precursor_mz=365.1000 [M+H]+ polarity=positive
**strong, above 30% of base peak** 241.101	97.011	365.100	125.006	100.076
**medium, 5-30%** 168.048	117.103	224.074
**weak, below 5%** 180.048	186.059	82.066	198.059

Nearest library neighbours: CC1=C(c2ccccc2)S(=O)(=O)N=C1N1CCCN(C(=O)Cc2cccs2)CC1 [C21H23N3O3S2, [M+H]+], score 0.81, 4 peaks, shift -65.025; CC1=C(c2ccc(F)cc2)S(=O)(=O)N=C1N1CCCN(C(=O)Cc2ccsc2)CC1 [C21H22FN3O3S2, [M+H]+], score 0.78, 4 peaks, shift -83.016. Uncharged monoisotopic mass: 364.0915. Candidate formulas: C16H25ClO3S2 (-1.8 ppm), C15H14F2N6OS (+2.6 ppm), C17H20N2O3S2 (+3.3 ppm), C19H19Cl2FN2 (+4.9 ppm), C20H16F4S (+5.1 ppm); 136 CHNOPSFCl formulas within 10 ppm. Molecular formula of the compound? C17H20N2O3S2. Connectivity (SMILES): O=C(Cc1cccs1)NCC1CN(C(=O)Cc2cccs2)CCO1. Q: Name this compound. 2-(thiophen-2-yl)-N-({4-[2-(thiophen-2-yl)acetyl]morpholin-2-yl}methyl)acetamide. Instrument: Bruker timsTOF Pro 2. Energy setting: 20/40/60 eV combined. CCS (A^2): 182.8.
